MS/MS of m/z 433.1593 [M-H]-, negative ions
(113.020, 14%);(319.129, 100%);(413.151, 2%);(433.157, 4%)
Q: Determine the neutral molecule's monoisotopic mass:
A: 434.1667
Q: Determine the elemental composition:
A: C23H20F2N6O
Q: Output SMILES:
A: Cc1nn(-c2ccc(Nc3ccc(NC(=O)c4c(F)cccc4F)cc3)nn2)c(C)c1C
Q: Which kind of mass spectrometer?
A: Orbitrap ID-X
Q: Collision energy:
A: 20% (normalized)
